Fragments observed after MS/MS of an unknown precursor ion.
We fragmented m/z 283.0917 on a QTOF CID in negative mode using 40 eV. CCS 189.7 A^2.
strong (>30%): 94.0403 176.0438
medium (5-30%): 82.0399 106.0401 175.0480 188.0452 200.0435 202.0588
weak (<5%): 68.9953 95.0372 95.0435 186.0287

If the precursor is [M-H]-, then M = 283.0917 + 1.0073 = 284.0990 Da.
Within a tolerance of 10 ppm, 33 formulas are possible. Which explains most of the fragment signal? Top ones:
C8H18ClFN6S +1.2 ppm, 86%
C11H11F3N6 -2.6 ppm, 94%
C8H12F4N6O -6.7 ppm, 93%
C8H13ClN10 -8.2 ppm, 89%
Result: C11H11F3N6 (-2.6 ppm, RDBE 8). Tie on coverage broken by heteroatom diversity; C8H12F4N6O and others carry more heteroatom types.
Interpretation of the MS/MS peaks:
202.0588 C8H7F3N3-, loss of C3H3N3
200.0435 C8H5F3N3-, loss of C3H5N3
188.0452 C7H5F3N3-, loss of C4H5N3
176.0438 C6H5F3N3-, loss of C5H5N3
175.0480 C7H6F3N2-, loss of C4H4N4
106.0401 C5H4N3-, loss of C6H6F3N3
94.0403 C4H4N3-, loss of C7H6F3N3
82.0399 C3H4N3-, loss of C8H6F3N3
The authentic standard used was 4-methyl-2-[3-(1H-1,2,4-triazol-3-yl)azetidin-1-yl]-6-(trifluoromethyl)pyrimidine, C11H11F3N6, SMILES N1(c2nc(C)cc(C(F)(F)F)n2)CC(c2nc[nH]n2)C1.
